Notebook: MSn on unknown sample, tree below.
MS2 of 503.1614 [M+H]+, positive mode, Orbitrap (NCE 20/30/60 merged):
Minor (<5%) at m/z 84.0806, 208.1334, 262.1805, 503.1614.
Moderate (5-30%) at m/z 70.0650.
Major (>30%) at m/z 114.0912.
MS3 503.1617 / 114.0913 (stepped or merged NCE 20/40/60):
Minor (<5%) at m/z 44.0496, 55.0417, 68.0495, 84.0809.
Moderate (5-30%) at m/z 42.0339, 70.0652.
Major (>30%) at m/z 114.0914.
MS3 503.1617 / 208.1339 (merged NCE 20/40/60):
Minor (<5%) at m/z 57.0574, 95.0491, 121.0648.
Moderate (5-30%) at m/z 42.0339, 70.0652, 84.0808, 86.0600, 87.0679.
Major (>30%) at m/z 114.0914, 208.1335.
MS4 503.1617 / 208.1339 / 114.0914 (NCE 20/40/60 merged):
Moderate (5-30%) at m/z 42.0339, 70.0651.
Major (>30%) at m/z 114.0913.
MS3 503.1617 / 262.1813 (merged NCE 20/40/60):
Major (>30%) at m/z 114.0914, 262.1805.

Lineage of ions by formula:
C25H29Cl2N4O3+, minus C19H17Cl2N3O2 gives C6H12NO+
C25H29Cl2N4O3+, minus C13H11Cl2N3O gives C12H18NO2+, minus C6H6O gives C6H12NO+
C25H29Cl2N4O3+, minus C9H5Cl2N3O gives C16H24NO2+
Formula: C25H28Cl2N4O3
Smiles: CCCC(NC(=O)C(C#N)=Cc1nc(Cl)ccc1Cl)c1ccc(OCCN2CCOCC2)cc1
